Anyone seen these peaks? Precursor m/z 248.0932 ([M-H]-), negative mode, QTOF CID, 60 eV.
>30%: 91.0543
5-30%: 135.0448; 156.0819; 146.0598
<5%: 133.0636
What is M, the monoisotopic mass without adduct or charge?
249.1001
Which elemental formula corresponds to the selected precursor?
C13H14NO4-
Precursor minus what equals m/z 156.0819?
C2H4O4
What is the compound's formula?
C13H15NO4
Note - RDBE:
7
What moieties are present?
carboxylic acid; amide; benzene ring; morpholine
Tentative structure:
c1c(C)cccc1C(=O)N1CCOCC1C(=O)O
